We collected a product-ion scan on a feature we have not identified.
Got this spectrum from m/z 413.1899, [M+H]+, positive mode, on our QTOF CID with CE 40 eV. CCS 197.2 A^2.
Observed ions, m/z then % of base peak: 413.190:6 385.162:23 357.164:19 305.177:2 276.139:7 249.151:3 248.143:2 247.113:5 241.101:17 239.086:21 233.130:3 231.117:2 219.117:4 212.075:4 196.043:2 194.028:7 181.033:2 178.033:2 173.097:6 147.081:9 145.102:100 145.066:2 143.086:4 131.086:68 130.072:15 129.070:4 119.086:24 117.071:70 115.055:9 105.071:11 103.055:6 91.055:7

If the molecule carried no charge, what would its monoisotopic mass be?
412.1821
PRECURSOR_FORMULA:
C23H29N2O3S+
Fragmentation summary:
385.162 C21H25N2O3S+, 357.164 C20H25N2O2S+, 147.081 C10H11O+, 145.102 C11H13+, 131.086 C10H11+, 119.086 C9H11+, 117.071 C9H9+, 105.071 C8H9+
Ion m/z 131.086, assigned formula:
C10H11+
So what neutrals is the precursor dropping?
C2H4 (ethylene) to 385.162
Are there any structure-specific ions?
91.055 = benzyl/tropylium
Give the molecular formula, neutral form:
C23H28N2O3S
Degrees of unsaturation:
11
Substructure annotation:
amide; sulfonamide; benzene ring
SMILES:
Cc1cccc(C2(C(=O)N3CCc4c(cccc4S(=O)(=O)N(C)C)C3)CCC2)c1
